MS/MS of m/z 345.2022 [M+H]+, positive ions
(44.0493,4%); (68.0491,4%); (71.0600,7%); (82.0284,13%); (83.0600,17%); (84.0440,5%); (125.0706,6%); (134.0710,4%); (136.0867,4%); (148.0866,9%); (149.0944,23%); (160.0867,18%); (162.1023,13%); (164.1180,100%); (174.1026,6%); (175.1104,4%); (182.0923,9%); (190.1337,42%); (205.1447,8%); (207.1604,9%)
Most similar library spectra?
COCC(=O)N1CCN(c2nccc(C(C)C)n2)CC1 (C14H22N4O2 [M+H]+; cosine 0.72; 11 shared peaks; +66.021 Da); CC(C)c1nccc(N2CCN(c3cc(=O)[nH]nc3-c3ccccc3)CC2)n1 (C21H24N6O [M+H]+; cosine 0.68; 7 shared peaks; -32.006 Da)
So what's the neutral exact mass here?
344.1961
Proposed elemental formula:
C17H24N6O2
What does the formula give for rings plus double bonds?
9
Molecular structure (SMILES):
CCc1c(C)ncnc1N1CCN(c2cc(=O)n(C)c(=O)n2C)CC1
Instrument:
Orbitrap ID-X
Collision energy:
NCE 60
